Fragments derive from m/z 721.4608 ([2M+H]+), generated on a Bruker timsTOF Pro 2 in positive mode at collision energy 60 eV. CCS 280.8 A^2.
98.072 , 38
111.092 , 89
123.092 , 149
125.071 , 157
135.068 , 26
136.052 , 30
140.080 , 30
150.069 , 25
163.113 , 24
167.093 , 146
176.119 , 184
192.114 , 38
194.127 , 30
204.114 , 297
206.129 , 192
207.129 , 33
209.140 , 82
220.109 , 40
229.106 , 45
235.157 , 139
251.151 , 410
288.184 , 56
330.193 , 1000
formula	C18H28N6O2
precursor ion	C36H57N12O4+
fragments	330.193 C17H24N5O2+; 251.151 C12H19N4O2+; 206.129 C11H16N3O+; 204.114 C11H14N3O+; 176.119 C10H14N3+
smiles	Cc1nn(C)c(C)c1C1C(NCc2noc(C(C)(C)C)n2)CC(=O)N1C
